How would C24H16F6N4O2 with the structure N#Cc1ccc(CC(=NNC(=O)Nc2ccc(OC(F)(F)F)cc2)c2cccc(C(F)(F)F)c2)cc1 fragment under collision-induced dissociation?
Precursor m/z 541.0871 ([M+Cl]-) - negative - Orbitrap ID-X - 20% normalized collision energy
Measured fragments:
302.090 -> 100
328.069 -> 9
505.109 -> 15
